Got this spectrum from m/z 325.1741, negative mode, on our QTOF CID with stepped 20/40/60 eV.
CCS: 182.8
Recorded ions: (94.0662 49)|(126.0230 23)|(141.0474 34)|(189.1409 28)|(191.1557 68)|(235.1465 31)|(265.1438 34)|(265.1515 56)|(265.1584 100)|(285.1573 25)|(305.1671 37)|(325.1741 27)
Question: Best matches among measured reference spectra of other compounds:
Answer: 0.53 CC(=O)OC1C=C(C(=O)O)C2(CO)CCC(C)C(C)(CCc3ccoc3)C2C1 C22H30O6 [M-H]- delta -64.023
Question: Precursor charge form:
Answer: [M-H]-
Question: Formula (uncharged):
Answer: C14H25F3N2O3
Question: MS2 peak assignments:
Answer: 305.1671 C14H23F2N2O3-; 265.1515 C12H20F3N2O-; 191.1557 C12H19N2-; 94.0662 C6H8N-
Question: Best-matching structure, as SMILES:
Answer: N1(CC(F)(F)F)CCOCC1C(=O)NC(CO)CC(C)(C)C
